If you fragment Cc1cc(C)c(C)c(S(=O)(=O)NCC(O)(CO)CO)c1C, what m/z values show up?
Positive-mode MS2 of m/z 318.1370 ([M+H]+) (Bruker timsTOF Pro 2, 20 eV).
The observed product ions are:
strong (>30%): 133.1019 [C10H13+]
medium (5-30%): 104.0713 [C4H10NO2+] 135.1178 [C10H15+] 197.0640 [C10H13O2S+] 226.0903 [C11H16NO2S+] 318.1375 [C14H24NO5S+]
weak (<5%): 86.0611 [C4H8NO+] 148.0072 [C4H6NO3S+] 214.0902 [C10H16NO2S+] 300.1276 [C14H22NO4S+]
